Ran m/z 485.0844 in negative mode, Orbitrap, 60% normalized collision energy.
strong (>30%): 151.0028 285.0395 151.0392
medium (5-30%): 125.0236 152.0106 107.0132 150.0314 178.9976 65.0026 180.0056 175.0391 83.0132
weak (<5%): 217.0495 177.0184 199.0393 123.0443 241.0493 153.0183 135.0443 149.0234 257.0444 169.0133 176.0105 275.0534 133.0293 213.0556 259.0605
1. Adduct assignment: [M+Cl]-
2. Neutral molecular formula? C21H22O11
3. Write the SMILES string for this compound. CC1OC(OC2C(=O)c3c(O)cc(O)cc3OC2c2ccc(O)c(O)c2)C(O)C(O)C1O
4. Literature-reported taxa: Smilax glabra, Vitis vinifera, Hypericum perforatum, among others
